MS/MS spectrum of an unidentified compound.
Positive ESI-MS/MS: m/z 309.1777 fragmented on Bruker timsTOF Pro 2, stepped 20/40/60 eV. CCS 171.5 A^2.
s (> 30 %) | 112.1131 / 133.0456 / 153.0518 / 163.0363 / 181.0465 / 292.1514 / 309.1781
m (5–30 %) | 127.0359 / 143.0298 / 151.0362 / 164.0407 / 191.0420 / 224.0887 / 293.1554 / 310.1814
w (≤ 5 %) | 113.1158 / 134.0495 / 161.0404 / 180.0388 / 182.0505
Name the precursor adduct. [M+H]+
How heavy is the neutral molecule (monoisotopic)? 308.1700
Which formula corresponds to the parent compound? C17H22F2N2O
double_bond_equivalents: 7
Notes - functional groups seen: amide; primary amine; benzene ring; piperidine; aryl fluoride
Identify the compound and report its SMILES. CC(N)C1CCCN(C(=O)C2CC2c2cccc(F)c2F)C1
